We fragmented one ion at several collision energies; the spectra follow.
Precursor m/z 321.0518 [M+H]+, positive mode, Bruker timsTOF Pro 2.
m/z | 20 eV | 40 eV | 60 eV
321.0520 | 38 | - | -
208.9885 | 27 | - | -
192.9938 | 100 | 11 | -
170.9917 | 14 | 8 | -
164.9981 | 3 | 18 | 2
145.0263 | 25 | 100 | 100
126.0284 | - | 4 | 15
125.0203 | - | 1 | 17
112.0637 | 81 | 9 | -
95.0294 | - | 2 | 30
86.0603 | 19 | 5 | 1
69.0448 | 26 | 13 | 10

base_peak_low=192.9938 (C7H4F3OS+); base_peak_high=145.0263 (C7H4F3+)
- Give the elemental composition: C12H11F3N2O3S
- What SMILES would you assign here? Cc1noc(C)c1NS(=O)(=O)c1ccccc1C(F)(F)F
